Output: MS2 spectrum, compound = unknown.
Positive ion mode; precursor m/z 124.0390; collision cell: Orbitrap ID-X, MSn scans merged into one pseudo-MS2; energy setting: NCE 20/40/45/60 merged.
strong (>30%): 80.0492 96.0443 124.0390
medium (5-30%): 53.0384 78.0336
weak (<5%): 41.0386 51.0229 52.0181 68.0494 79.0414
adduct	[M+H]+
fragments	96.0443 C5H6NO+; 80.0492 C5H6N+; 78.0336 C5H4N+
neutral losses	CO (carbon monoxide) to 96.0443, CO2 (carbon dioxide) to 80.0492, CH2O2 (formic acid (or H2O + CO)) to 78.0336
formula	C6H5NO2
rdbe	5
smiles	O=C(O)c1cccnc1
name	nicotinic acid
reported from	Homo sapiens, Angelica sinensis, among others
